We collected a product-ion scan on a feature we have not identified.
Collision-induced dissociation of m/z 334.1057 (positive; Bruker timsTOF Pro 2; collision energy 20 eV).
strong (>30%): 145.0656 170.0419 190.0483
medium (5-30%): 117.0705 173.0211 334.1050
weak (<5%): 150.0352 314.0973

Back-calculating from [M+H]+, 334.1057 - 1.0073 yields a neutral mass of 333.0984 Da.
formula_candidates=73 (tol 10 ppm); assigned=C18H14F3NO2; error=+2.3 ppm; rdbe=11
Top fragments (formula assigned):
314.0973 C18H14F2NO2+, loss of hydrogen fluoride (FH)
190.0483 C8H7F3NO+, loss of C10H8O
173.0211 C8H4F3O+, loss of C10H11NO
150.0352 C8H5FNO+, loss of C10H10F2O
The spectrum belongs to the C18H14F3NO2 compound O=C(NCCc1cc2ccccc2o1)c1ccccc1C(F)(F)F.
